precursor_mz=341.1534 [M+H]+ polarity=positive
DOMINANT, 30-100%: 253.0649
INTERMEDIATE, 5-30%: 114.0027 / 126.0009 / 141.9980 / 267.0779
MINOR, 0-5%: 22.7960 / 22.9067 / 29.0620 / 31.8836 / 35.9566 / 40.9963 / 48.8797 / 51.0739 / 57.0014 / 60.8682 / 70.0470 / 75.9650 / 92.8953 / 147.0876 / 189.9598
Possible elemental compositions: C9H24N8O2S2 (-0.7 ppm), C16H24N2O4S (+1.3 ppm), C15H27Cl2FN2O (-6.8 ppm); 58 CHNOPSFCl formulas within 10 ppm
Which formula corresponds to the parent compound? C16H24N2O4S
Interpreted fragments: 253.0649 C11H13N2O3S+; 126.0009 C5H4NOS+; 114.0027 C4H4NOS+
Calculate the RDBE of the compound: 6
In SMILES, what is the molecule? N1(C(=O)c2scnc2COC)CCCCC1C(=O)OC(C)(C)C
Identified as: tert-butyl 1-[4-(methoxymethyl)-1,3-thiazole-5-carbonyl]piperidine-2-carboxylate
Instrument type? Bruker timsTOF Pro 2
Collision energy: stepped 20/40/60 eV
Collision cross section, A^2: 265.6
